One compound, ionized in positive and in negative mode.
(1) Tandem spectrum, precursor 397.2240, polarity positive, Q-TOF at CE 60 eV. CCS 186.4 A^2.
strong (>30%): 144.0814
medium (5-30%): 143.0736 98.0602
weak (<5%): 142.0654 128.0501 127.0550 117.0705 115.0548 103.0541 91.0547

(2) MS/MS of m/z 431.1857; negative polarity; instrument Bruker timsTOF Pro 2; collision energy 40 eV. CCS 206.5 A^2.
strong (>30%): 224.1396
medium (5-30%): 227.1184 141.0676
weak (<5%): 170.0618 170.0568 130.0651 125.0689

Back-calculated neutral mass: 396.2167 from 397.2240 as [M+H]+; 396.2163 from 431.1857 as [M+Cl]-.
1. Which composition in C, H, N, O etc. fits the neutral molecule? C22H28N4O3
2. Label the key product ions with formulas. from the [M+H]+ precursor, 144.0814 C10H10N+; 143.0736 C10H9N+; 128.0501 C9H6N+; 115.0548 C9H7+; 98.0602 C5H8NO+
3. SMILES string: Cc1cn(CC(=O)N(CCNC(=O)C2CCC(=O)N2C)C2CC2)c2ccccc12
